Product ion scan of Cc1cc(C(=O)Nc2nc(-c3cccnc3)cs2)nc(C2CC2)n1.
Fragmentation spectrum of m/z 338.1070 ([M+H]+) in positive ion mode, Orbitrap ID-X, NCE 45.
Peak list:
Big peaks, above 30% of base peak: [135.0915 / 204.0226]
Mid-size peaks, 5-30%: [133.0758 / 338.1069]
Small peaks, below 5%: [68.0493 / 84.0805 / 163.0323 / 189.0480 / 310.1122]
